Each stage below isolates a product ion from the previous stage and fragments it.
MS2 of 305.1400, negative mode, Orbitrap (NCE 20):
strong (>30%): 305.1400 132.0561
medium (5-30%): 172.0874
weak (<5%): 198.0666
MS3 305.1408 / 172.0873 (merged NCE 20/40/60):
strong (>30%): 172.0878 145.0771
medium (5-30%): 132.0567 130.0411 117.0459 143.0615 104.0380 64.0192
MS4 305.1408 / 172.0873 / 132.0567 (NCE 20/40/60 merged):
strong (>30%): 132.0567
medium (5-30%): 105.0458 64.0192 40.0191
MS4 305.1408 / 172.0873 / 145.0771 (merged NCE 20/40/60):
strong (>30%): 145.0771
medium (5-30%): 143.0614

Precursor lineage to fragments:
C18H17N4O-, minus C8H7NO gives C10H10N3-, minus C3H4 gives C7H6N3-
C18H17N4O-, minus C8H7NO gives C10H10N3-, minus CHN gives C9H9N2-
Which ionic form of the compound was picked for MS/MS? [M-H]-. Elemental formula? C18H18N4O. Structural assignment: Cc1cc(NC2CCC(=O)NC2c2ccccc2)ncc1C#N.
